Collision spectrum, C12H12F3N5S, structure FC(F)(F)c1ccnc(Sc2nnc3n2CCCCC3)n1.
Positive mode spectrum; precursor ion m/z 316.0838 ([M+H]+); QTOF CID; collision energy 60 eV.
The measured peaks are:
strong (>30%): 111.0018 147.0174 148.0248 163.0362 176.0440 179.9973 181.0050 188.0444 202.0488 203.0549 205.0057 215.0549
CCS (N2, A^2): 162.3
